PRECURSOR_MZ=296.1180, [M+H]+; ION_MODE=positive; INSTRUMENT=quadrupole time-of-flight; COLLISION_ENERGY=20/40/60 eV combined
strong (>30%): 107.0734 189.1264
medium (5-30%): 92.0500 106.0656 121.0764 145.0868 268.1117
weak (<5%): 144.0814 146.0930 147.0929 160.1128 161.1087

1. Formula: C12H17N5O2S
2. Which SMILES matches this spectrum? Cc1cccnc1Cn1nnc(C(C)(C)S(C)(=O)=O)n1
